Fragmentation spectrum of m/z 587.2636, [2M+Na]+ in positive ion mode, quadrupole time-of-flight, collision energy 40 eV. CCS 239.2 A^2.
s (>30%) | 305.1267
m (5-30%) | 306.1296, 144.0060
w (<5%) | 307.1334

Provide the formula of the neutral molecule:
C17H18N2O2
Elemental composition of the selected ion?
C34H36N4NaO4+
Determine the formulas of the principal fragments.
305.1267 C17H18N2NaO2+, 144.0060 C6H3NNaO2+
SMILES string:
O=C(c1cccnc1O)N1CCCC1Cc1ccccc1
What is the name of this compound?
3-(2-benzylpyrrolidine-1-carbonyl)pyridin-2-ol
